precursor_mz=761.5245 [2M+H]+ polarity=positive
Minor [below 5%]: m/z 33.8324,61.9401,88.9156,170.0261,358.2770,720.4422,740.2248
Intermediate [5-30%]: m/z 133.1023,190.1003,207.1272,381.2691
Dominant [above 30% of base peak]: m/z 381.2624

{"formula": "C23H32N4O", "rdbe": "10", "smiles": "CC(C)c1ccc(C(NC(=O)C2CCN(c3cnccn3)CC2)C(C)C)cc1", "instrument": "Bruker timsTOF Pro 2", "collision_energy": "40 eV", "ccs": "287.7"}
